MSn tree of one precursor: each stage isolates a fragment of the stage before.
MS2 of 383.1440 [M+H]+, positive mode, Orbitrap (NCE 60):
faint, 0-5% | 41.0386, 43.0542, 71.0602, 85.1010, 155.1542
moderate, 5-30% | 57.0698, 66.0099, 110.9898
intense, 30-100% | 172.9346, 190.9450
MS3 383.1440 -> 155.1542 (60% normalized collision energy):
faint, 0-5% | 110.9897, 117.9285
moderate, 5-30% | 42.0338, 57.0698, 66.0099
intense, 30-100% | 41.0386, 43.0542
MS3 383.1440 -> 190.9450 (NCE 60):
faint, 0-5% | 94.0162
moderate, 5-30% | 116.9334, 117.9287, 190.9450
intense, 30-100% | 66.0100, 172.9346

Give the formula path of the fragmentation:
C17H28BrN4O+ -(C8H9BrN2O)-> C9H19N2+
Formula: C17H27BrN4O
Smiles: CCC(CC)CN(CCC#N)C(=O)c1nn(C(C)(C)C)cc1Br
